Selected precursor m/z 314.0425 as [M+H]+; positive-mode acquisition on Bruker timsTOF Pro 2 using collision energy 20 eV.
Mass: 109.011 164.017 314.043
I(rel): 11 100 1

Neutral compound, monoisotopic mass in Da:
313.0344
Formulas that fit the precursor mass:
C15H11N3OS2 (+2.8 ppm), C14H7N3O6 (+5.6 ppm), C12H13ClN3O3P (-9.8 ppm); 78 CHNOPSFCl formulas within 10 ppm
Composition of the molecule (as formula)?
C15H11N3OS2
Precursor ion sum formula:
C15H12N3OS2+
Structural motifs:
thioether, benzene ring, thiophene, imidazole
Annotated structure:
c1csc(-c2cnc(CSc3nc4ccccc4[nH]3)o2)c1
